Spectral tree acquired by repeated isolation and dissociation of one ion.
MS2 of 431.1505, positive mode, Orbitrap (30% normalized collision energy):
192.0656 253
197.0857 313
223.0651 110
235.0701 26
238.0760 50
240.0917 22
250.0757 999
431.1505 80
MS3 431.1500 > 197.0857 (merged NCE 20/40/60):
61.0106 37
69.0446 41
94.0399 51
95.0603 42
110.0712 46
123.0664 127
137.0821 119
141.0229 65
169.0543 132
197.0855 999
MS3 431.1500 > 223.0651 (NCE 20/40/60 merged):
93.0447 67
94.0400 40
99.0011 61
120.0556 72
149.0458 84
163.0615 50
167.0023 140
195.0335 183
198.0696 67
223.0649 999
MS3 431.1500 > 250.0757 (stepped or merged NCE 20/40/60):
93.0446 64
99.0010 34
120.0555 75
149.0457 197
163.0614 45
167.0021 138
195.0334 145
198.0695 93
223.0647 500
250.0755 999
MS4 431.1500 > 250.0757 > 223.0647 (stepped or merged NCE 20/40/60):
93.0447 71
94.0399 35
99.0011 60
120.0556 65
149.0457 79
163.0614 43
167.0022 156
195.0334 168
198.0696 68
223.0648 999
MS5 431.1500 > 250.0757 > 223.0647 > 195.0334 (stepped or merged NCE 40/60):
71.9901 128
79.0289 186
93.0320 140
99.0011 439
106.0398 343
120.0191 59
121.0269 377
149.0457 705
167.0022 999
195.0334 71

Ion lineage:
C19H23N6O4S+ -(C9H11NO3)-> C10H12N5OS+ -(CHN)-> C9H11N4OS+ -(C2H4)-> C7H7N4OS+
{"adduct": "[M+H]+", "formula": "C19H22N6O4S", "smiles": "COc1ccc(NC(=O)Cn2nc3nc(N4CCSCC4)ccn3c2=O)cc1OC", "name": "N-(3,4-DIMETHOXYPHENYL)-2-[3-OXO-7-(THIOMORPHOLIN-4-YL)-2H,3H-[1,2,4]TRIAZOLO[4,3-A]PYRIMIDIN-2-YL]ACETAMIDE"}
